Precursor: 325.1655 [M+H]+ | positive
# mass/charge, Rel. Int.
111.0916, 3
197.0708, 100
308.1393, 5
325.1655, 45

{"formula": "C18H20N4O2", "smiles": "Cc1ccc(-c2ccc(C(=O)NC3CCC(C(N)=O)C3)cc2)nn1", "instrument": "Orbitrap ID-X", "collision_energy": "NCE 15"}
